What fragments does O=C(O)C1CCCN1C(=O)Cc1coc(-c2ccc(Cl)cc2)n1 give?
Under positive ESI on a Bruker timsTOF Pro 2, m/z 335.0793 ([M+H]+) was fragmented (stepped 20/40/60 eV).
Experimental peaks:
{"Mz": [70.066, 102.047, 116.072, 137.016, 164.027, 192.022, 289.075, 335.080],
 "ab": [23, 19, 30, 81, 23, 14, 56, 100]}
